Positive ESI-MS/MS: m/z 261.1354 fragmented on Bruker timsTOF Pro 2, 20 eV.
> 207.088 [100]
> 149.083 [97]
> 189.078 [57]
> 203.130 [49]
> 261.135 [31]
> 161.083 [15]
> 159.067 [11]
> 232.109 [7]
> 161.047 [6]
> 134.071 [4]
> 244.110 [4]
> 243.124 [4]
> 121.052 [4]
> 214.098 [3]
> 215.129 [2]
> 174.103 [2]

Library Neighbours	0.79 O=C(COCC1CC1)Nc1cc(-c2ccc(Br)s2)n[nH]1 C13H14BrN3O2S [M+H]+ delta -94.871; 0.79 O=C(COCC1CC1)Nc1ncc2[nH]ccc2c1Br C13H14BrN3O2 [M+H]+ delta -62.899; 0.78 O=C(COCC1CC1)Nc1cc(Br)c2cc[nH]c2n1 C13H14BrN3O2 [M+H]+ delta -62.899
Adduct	[M+H]+
Formula	C13H16N4O2
Fragments	207.088 C9H11N4O2+, 189.078 C9H9N4O+, 149.083 C7H9N4+
Rdbe	8
Smiles	N#Cc1c(C2CC2)n[nH]c1NC(=O)COCC1CC1
